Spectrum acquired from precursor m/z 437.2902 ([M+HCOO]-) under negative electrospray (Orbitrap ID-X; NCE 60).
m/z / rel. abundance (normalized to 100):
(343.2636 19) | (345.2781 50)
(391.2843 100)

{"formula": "C24H40O4", "smiles": "CC(CCC(=O)O)C1CCC2C3CCC4CC(O)CCC4(C)C3CC(O)C12C", "name": "Deoxycholic acid", "main_family": "Hominidae"}
